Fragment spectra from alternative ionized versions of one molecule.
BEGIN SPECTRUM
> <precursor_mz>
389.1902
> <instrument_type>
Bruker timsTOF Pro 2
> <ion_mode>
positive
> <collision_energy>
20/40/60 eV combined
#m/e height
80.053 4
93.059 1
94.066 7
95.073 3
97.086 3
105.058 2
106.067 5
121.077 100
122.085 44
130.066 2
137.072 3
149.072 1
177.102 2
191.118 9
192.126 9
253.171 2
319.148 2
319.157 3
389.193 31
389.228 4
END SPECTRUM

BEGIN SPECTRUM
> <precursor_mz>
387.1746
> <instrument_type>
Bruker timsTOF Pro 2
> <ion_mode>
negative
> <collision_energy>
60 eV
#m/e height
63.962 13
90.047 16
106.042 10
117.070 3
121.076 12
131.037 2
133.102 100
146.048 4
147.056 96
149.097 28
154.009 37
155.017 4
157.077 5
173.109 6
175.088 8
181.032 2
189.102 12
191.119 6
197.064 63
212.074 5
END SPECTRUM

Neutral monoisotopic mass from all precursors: 388.1829 from 389.1902 as [M+H]+; 388.1819 from 387.1746 as [M-H]-.
Write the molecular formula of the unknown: C21H28N2O3S. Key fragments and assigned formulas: from the [M-H]- precursor, 197.064 C10H13O2S-; 154.009 C7H6O2S-; 147.056 C8H7N2O-; 133.102 C10H13-; 90.047 C7H6-. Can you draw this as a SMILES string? CCCC(=O)Nc1cccc(NS(=O)(=O)c2ccc(CC(C)C)cc2)c1C.
